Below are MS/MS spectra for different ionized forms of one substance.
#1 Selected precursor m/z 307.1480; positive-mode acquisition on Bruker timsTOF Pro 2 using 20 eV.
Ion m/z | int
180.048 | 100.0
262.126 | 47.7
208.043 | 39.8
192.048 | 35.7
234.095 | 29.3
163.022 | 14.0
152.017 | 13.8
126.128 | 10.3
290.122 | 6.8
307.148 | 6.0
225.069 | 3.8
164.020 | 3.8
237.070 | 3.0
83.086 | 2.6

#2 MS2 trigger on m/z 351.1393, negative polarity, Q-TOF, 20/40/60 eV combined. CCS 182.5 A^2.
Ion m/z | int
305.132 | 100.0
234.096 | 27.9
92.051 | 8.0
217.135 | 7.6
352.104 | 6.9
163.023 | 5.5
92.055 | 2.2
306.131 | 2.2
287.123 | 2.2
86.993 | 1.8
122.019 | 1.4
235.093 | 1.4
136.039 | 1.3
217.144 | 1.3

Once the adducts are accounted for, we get 306.1407 from 307.1480 as [M+H]+; 306.1411 from 351.1393 as [M+HCOO]-.
Elemental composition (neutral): C16H22N2O2S
Propose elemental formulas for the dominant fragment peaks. from the [M+H]+ precursor, 262.126 C15H20NOS+; 234.095 C13H16NOS+; 208.043 C10H10NO2S+; 192.048 C10H10NOS+; 180.048 C9H10NOS+
SMILES: CC(Sc1ccccc1C(=O)NCCC1(C)CC1)C(N)=O
